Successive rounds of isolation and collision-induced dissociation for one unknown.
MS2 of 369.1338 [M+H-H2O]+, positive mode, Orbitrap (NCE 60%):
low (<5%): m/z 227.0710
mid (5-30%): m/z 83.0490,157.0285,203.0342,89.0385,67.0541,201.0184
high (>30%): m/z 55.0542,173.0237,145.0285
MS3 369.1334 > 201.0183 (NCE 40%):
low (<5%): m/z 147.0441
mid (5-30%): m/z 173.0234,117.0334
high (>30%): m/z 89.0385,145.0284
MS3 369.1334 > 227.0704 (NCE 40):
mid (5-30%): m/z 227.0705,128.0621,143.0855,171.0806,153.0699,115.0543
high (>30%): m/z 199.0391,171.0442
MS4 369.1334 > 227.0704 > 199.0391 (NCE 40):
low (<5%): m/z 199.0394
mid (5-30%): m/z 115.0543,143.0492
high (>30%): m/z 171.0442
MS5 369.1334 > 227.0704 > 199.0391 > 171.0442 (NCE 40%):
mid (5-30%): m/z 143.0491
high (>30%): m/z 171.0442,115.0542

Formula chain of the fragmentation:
C21H21O6+ -(C10H16O2)-> C11H5O4+
C21H21O6+ -(C7H10O3)-> C14H11O3+ -(C2H4)-> C12H7O3+ -(CO)-> C11H7O2+
1. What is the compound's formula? C21H22O7
2. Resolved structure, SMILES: CC=C(C)C(=O)OC(C)(C)C(O)COc1c2occc2cc2ccc(=O)oc12
3. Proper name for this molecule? [3-hydroxy-2-methyl-4-(7-oxofuro[3,2-g]chromen-9-yl)oxybutan-2-yl] (Z)-2-methylbut-2-enoate
